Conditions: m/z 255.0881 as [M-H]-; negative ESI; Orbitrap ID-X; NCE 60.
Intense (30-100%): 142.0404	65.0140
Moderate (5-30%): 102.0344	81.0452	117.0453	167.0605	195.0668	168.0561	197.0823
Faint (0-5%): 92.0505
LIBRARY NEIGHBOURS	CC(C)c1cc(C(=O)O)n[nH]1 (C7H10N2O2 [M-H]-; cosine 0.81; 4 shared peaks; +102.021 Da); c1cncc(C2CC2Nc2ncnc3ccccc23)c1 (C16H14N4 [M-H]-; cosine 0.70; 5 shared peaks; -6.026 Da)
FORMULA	C13H12N4O2
PRECURSOR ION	C13H11N4O2-
NEUTRAL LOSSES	C2H4O2 (acetic acid) to 195.0668
GROUPS	carboxylic acid; benzene ring; imidazole; pyrazole
SMILES	Cn1ccc(-c2nc3ccccc3n2CC(=O)O)n1
